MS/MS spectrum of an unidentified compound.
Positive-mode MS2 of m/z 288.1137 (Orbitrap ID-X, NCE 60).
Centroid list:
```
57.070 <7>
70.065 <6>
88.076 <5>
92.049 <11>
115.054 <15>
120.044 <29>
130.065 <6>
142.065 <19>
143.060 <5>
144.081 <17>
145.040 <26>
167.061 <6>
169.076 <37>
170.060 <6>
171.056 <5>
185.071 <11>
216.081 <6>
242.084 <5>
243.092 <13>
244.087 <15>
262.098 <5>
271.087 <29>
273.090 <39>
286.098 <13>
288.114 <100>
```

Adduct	[M+H]+
Formula	C18H13N3O
Smiles	[nH]1c2c(c3ccccc13)CCn1c-2nc2ccccc2c1=O
Name	Rutaecarpine
